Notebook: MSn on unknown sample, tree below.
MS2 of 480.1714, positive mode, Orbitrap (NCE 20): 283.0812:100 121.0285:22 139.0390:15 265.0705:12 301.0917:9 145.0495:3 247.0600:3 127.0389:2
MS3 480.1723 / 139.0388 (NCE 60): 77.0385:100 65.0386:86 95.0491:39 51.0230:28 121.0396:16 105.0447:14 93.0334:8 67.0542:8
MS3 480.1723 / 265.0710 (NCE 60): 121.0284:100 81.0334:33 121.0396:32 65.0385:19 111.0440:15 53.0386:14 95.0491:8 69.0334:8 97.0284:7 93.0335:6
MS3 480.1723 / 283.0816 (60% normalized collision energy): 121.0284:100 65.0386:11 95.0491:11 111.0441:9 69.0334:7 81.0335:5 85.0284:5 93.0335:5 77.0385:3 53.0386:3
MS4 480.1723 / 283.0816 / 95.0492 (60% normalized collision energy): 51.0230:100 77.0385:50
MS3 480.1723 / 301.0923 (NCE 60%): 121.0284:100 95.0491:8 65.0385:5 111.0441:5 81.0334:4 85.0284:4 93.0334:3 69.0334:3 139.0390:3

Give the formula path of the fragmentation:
C19H30NO13+, minus C12H23NO10 gives C7H7O3+
C19H30NO13+, minus C6H17NO7 gives C13H13O6+
C19H30NO13+, minus C6H15NO6 gives C13H15O7+, minus C7H8O6 gives C6H7O+
C19H30NO13+, minus C6H13NO5 gives C13H17O8+
1. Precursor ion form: [M+NH4]+
2. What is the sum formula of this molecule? C19H26O13
3. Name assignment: beta-D-Fructofuranosyl 6-O-(4-hydroxybenzoyl)-alpha-D-glucopyranoside
4. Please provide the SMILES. O=C(OCC1OC(OC2(CO)OC(CO)C(O)C2O)C(O)C(O)C1O)c1ccc(O)cc1
5. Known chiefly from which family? Bignoniaceae
